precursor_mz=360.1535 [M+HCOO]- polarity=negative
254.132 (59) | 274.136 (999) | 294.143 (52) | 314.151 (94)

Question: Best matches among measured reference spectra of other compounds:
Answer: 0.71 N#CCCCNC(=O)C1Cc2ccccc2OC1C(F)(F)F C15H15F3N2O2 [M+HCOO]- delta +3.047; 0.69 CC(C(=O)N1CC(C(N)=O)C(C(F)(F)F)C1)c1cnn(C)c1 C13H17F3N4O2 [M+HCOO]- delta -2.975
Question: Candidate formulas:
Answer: C13H25N5S2 (+0.5 ppm), C13H17N9O (-1.0 ppm), C15H20F3N3O (-1.7 ppm), C10H26N3O6P (-2.0 ppm), C11H26ClN3O5 (-2.5 ppm); 31 CHNOPSFCl formulas within 10 ppm
Question: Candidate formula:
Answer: C15H20F3N3O
Question: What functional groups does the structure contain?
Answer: amide; pyrazole; trifluoromethyl
Question: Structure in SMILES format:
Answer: O=C(NCC1(C2CCC2)CCC1)c1ccnn1CC(F)(F)F
Question: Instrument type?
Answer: Bruker timsTOF Pro 2
Question: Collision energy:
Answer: 20 eV
